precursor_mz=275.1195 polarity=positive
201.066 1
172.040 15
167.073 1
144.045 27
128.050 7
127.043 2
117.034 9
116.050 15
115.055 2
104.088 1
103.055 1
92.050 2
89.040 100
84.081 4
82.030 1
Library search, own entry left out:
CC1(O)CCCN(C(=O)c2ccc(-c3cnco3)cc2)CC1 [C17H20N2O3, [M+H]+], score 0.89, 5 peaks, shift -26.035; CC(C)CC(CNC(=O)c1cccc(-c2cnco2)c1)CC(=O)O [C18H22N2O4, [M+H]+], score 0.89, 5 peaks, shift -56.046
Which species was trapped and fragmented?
[M+H]+
Molecular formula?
C15H15FN2O2
Output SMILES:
O=C(c1c[nH]c(=O)c2ccccc12)N1CCCC(F)C1
Instrument:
Bruker timsTOF Pro 2
Which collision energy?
60 eV
Collision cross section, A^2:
161.6
